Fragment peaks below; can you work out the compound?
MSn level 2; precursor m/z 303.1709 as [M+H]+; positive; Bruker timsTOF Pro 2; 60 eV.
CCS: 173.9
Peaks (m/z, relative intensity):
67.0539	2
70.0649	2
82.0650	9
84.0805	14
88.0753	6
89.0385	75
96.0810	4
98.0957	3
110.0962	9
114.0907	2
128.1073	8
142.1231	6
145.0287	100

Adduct [M+H]+ -> M = 303.1709 - 1.0073 = 302.1636 Da
Accurate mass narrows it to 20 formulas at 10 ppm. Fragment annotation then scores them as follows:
C10H22N8OS -0.3 ppm, 43%
C8H24FN6O3P +1.6 ppm, 48%
C17H22N2O3 +1.9 ppm, 85%
C12H23ClN6O +4.8 ppm, 54%
C11H23N6O2P +5.3 ppm, 43%
Most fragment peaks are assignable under C17H22N2O3, so it is kept (+1.9 ppm, RDBE 8).
Diagnostic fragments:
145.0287 C9H5O2+, loss of C8H18N2O
142.1231 C8H16NO+, loss of C9H7NO2
128.1073 C7H14NO+, loss of C10H9NO2
110.0962 C7H12N+, loss of C10H11NO3
96.0810 C6H10N+, loss of C11H13NO3
89.0385 C7H5+, loss of C10H18N2O3
88.0753 C4H10NO+, loss of C13H13NO2
84.0805 C5H10N+, loss of C12H13NO3
82.0650 C5H8N+, loss of C12H15NO3
Fragment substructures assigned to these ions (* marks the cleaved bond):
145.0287 *C(=O)c1cc2ccccc2o1
142.1231 *CC1CCCN1CCOC
128.1073 *C1CCCN1CCOC
110.0962 *CCN1CCCC1C*
The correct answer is N-{[1-(2-methoxyethyl)pyrrolidin-2-yl]methyl}-1-benzofuran-2-carboxamide, C17H22N2O3, SMILES COCCN1CCCC1CNC(=O)c1cc2ccccc2o1.
